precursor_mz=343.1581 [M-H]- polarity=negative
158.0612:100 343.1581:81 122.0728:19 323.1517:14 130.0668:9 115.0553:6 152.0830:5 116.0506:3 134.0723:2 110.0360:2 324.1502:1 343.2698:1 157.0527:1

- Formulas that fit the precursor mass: C15H30F2O2S2 (-0.4 ppm), C18H21FN4O2 (+1.5 ppm), C18H29FOS2 (+2.9 ppm); 55 CHNOPSFCl formulas within 10 ppm
- Elemental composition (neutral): C18H21FN4O2
- Determine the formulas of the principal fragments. 323.1517 C18H19N4O2-, 158.0612 C10H8NO-, 152.0830 C7H10N3O-, 130.0668 C9H8N-, 122.0728 C6H8N3-, 115.0553 C9H7-
- Unsaturation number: 10
- What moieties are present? amide; benzene ring; aryl fluoride
- What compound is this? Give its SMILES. Cc1nnc(C2OCCC2CNC(=O)C2(c3ccccc3F)CC2)[nH]1
- Instrument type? Bruker timsTOF Pro 2
- Collision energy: 20/40/60 eV combined
- Collision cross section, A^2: 179.3
